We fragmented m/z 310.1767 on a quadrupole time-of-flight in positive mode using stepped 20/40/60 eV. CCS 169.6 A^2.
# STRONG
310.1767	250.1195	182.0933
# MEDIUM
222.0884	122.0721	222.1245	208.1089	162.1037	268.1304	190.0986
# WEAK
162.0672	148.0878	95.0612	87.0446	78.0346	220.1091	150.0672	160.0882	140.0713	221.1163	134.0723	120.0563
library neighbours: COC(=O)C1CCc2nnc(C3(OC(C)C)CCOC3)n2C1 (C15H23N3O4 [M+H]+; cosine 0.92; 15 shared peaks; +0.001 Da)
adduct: [M+H]+
neutral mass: 309.1689
candidate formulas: C15H23N3O4 (+1.8 ppm), C18H22F3N (-3.3 ppm), C14H28ClNO4 (-4.1 ppm), C15H24ClN5 (-8.4 ppm); 21 CHNOPSFCl formulas within 10 ppm
formula: C15H23N3O4
fragments: 250.1195 C12H16N3O3+, 222.0884 C10H12N3O3+, 182.0933 C8H12N3O2+
smiles: COC(=O)C1CCn2c(nnc2C2(OC(C)C)CCOC2)C1
